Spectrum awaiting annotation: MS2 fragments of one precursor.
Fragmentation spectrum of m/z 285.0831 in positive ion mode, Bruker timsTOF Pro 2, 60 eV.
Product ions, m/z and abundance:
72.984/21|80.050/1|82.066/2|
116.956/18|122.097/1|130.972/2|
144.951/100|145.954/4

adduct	[M+H]+
formula	C13H17ClN2OS
groups	amide, tertiary amine, pyrrolidine, thiophene, aryl chloride
smiles	O=C(NCC1CCN(C2CC2)C1)c1ccc(Cl)s1
name	5-chloro-N-[(1-cyclopropylpyrrolidin-3-yl)methyl]thiophene-2-carboxamide
